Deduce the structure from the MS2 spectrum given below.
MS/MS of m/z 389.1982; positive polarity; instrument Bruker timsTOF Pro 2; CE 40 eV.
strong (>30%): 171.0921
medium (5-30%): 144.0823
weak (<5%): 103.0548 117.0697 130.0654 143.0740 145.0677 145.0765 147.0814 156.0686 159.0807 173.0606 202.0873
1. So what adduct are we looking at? [M+H]+
2. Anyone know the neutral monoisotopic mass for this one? 388.1899
3. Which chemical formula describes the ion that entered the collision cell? C23H25N4O2+
4. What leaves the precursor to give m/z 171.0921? C12H14N2O2
5. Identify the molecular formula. C23H24N4O2
6. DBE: 14
7. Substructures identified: phenol, urea, benzene ring, pyrazole
8. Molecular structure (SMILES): c1cnn(-c2ccc(C(C)NC(=O)N3CC=C(c4ccc(O)cc4)CC3)cc2)c1
